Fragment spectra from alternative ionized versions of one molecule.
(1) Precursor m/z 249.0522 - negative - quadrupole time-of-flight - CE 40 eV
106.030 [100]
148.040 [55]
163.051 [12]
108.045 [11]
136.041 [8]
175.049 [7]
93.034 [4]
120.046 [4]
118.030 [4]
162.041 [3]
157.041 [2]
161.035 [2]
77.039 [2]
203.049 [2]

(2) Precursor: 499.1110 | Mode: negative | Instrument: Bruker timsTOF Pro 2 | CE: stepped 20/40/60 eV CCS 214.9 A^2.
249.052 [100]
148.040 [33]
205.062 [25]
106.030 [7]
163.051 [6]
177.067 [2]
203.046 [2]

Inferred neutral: 250.0595 from 249.0522 as [M-H]-, 250.0591 from 499.1110 as [2M-H]-
Formula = C11H10N2O5
Fragments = from the [M-H]- precursor, 163.051 C8H7N2O2-; 148.040 C8H6NO2-; 136.041 C7H6NO2-; 108.045 C6H6NO-; 106.030 C6H4NO-
Smiles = O=C(O)CNC(=O)c1ccc2c(c1)NC(=O)CO2
